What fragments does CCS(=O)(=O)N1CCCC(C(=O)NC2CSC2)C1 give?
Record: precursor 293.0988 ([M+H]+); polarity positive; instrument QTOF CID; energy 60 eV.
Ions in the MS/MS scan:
strong (>30%): 73.0112 [C3H5S+] 84.0812 [C5H10N+] 82.0657 [C5H8N+]
medium (5-30%): 109.0763 [C6H9N2+] 111.0916 [C6H11N2+] 83.0737 [C5H9N+] 94.0655 [C6H8N+] 93.0585 [C6H7N+] 110.0594 [C6H8NO+]
weak (<5%): 157.0460 124.0764 [C7H10NO+] 70.0643 [C4H8N+]
CCS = 160.2
